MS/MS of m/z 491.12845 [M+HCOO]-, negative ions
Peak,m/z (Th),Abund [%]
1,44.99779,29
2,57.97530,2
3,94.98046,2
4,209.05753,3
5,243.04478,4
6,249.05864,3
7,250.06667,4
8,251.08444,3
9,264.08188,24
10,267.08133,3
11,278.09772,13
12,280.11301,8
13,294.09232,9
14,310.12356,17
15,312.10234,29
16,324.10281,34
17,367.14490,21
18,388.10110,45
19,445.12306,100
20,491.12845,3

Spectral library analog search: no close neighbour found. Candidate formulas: C19H21F3N2O7 (+0.4 ppm), C18H32Cl2O6S (+1.3 ppm), C22H23FN2O5S (-2.1 ppm), C15H28FN2O8PS (+3.2 ppm), C12H19ClF4N10O2 (-3.3 ppm); 147 CHNOPSFCl formulas within 5 ppm. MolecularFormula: C22H23FN2O5S. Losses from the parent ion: CH2O2 (formic acid from the adduct) to 445.12306. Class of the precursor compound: 2-arylbenzofuran flavonoids. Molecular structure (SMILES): CNC(=O)c1c(-c2ccc(F)cc2)oc2cc(N(CCO)S(C)(=O)=O)c(C3CC3)cc12. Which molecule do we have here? Nesbuvir. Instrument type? Orbitrap ID-X. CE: NCE 15/20/60 merged.
